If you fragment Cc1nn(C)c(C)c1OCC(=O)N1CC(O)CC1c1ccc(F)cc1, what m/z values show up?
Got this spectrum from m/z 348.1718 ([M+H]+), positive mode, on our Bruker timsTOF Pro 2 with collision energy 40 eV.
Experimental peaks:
86.0607 (14), 98.0604 (22), 109.0452 (24), 109.0767 (32), 114.0555 (13), 123.0606 (17), 123.0918 (15), 125.0715 (100), 127.0870 (27), 136.0323 (44), 137.0642 (23), 139.0873 (33), 147.0608 (44), 222.0932 (61), 348.1717 (14)
